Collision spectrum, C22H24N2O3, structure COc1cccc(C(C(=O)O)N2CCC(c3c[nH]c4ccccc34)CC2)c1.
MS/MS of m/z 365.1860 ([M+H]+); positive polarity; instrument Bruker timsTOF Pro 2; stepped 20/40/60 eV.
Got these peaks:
MZ:
77.0390, 82.0655, 84.0813, 94.0419, 109.0653, 121.0653, 130.0661, 137.0603, 144.0813, 156.0813, 157.0890, 165.0553, 201.1389, 248.1285, 365.1869
Rel. Int.:
0.07, 0.11, 0.12, 0.12, 0.40, 0.05, 0.06, 0.09, 0.09, 0.05, 0.08, 0.26, 0.05, 0.08, 1.00
CCS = 195.1
